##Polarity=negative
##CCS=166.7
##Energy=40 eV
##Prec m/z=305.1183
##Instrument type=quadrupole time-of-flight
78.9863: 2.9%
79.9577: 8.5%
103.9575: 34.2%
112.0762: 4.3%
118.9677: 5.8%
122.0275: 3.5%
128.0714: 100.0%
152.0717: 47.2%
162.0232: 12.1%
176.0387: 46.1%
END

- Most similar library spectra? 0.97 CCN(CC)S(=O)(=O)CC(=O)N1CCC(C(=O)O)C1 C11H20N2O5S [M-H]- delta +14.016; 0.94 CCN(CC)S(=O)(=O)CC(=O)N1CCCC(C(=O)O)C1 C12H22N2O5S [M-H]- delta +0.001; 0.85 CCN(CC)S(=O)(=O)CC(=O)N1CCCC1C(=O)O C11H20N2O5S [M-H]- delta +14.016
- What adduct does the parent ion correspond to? [M-H]-
- Neutral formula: C12H22N2O5S
- Which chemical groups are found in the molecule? carboxylic acid, amide, sulfonamide, pyrrolidine
- Candidate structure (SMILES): CCN(CC)S(=O)(=O)CC(=O)N1CCC(C)(C(=O)O)C1
- Chemical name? 1-[2-(diethylsulfamoyl)acetyl]-3-methylpyrrolidine-3-carboxylic acid
